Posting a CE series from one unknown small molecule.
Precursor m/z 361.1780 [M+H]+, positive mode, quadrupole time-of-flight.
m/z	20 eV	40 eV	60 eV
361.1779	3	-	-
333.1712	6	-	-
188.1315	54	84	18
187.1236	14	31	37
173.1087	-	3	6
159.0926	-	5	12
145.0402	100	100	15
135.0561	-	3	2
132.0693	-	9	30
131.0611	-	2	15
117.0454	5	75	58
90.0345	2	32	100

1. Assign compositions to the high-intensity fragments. 188.1315 C12H16N2+, 187.1236 C12H15N2+, 159.0926 C10H11N2+, 132.0693 C8H8N2+, 131.0611 C8H7N2+, 90.0345 C6H4N+
2. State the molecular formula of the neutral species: C20H20N6O
3. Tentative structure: O=C(c1cccc(-n2cnnn2)c1)N1CC2CCCCN2c2ccccc21
4. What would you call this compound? 1-(3-{5H,6H,6aH,7H,8H,9H,10H-pyrido[1,2-a]quinoxaline-5-carbonyl}phenyl)-1H-1,2,3,4-tetrazole
